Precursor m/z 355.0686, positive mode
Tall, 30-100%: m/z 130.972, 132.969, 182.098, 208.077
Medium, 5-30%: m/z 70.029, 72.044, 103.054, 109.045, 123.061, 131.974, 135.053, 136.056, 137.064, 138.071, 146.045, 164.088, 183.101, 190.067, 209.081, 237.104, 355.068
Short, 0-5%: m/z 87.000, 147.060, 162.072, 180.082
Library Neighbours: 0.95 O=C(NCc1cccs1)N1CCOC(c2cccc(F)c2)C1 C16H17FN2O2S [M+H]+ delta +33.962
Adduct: [M+H]+
Candidate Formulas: C16H16ClFN2O2S (+2.3 ppm), C14H21ClFO3PS (-2.4 ppm), C10H17F3O8S (+4.8 ppm), C8H15Cl2F3N6O2 (+7.8 ppm), C9H21ClFN2O5PS (+9.0 ppm); 145 CHNOPSFCl formulas within 10 ppm
Formula: C16H16ClFN2O2S
Diagnostic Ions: 109.045 = fluorobenzyl
Rdbe: 9
Smiles: O=C(NCc1ccc(Cl)s1)N1CCOC(c2ccc(F)cc2)C1
Name: N-[(5-chlorothiophen-2-yl)methyl]-2-(4-fluorophenyl)morpholine-4-carboxamide
Instrument: Bruker timsTOF Pro 2
Collision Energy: 20/40/60 eV combined
Ccs: 182.8
